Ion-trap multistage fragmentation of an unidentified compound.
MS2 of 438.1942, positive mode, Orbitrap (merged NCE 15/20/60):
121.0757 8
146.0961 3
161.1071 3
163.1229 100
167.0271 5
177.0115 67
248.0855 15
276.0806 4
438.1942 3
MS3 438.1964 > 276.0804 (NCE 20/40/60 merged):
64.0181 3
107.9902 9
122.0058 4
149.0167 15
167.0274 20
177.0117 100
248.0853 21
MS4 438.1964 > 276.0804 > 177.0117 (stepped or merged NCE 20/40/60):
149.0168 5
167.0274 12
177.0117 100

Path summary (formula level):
C23H28N5O2S+ -(C10H14N2)-> C13H14N3O2S+ -(C5H9NO)-> C8H5N2OS+
Which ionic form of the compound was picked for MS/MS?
[M+H]+
Neutral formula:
C23H27N5O2S
Structure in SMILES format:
CCCC(NC(=O)c1cnc2snc(C)c2c1)C(=O)Nc1cccc(N2CCCC2)c1
Compound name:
2-({3-methyl-[1,2]thiazolo[5,4-b]pyridin-5-yl}formamido)-N-[3-(pyrrolidin-1-yl)phenyl]pentanamide
